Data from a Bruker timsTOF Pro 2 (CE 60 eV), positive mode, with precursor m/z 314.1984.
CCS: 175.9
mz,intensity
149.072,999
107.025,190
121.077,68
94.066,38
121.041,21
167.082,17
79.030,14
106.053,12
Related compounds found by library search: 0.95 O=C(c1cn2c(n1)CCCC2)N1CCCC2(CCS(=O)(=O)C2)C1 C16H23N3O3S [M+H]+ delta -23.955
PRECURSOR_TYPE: [M+H]+
Formula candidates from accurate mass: C14H24FN5O2 (-0.9 ppm), C9H25ClFN9 (+1.8 ppm), C17H23N5O (+2.8 ppm); 16 CHNOPSFCl formulas within 10 ppm
Determine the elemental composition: C17H23N5O
The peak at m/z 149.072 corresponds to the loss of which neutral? C9H15N3
Report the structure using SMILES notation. Cc1cnn(C2CCCN(C(=O)c3cn4c(n3)CCCC4)C2)c1
